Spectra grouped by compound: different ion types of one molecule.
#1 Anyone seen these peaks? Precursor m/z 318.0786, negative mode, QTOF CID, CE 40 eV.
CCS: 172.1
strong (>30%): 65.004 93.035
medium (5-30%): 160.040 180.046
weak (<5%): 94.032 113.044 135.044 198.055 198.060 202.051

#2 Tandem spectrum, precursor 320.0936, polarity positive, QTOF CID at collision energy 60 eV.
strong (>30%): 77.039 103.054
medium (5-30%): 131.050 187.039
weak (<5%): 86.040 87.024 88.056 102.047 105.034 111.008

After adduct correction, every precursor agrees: 319.0859 from 318.0786 as [M-H]-; 319.0863 from 320.0936 as [M+H]+.
formula	C16H14FNO5
fragments	from the [M-H]- precursor, 180.046 C9H7FNO2-; 160.040 C9H6NO2-; 93.035 C6H5O-
smiles	O=C(c1ccc(Oc2ccccc2)o1)N1CCC(F)(C(=O)O)C1
